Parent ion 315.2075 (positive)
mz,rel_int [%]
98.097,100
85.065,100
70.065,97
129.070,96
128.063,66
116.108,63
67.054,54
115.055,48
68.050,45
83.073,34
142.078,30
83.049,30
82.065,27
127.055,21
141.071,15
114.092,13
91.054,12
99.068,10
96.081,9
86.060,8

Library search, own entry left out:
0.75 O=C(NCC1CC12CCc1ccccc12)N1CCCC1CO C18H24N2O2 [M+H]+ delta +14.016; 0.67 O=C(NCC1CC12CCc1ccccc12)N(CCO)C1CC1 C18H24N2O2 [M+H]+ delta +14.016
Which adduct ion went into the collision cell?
[M+H]+
What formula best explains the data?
C19H26N2O2
Top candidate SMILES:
CN(CC1CCCO1)C(=O)NCC1CC12CCc1ccccc12
MS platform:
Bruker timsTOF Pro 2
CE:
60 eV
Collision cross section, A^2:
172.3
